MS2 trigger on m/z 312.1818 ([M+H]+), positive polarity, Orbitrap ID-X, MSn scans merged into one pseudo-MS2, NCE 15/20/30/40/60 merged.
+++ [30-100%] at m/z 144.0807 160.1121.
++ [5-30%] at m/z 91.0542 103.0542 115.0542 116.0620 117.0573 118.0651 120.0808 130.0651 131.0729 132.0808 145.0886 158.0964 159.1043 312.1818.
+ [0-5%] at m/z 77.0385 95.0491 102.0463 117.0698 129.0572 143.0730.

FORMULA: C17H21N5O
SMILES: CN(C)c1ccc(C2(C(=O)N3CC(n4cncn4)C3)CC2)cc1
